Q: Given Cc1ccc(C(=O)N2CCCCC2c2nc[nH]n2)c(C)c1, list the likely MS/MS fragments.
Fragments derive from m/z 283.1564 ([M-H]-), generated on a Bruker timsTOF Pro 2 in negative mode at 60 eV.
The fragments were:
S (>30%):
81.0323 / 107.0488 / 134.0730
M (5-30%):
82.0402 / 118.0400 / 132.0572
W (<5%):
91.0284
